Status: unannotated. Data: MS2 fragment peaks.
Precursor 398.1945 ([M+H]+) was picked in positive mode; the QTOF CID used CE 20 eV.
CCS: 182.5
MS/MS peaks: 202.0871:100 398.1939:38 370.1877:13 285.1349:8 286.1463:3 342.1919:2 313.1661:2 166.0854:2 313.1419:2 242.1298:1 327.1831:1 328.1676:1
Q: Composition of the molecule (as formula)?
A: C19H23N7O3
Q: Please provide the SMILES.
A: O=C(Cn1cnnn1)N1CCN(C(=O)c2ccc(CN3CCCC3=O)cc2)CC1
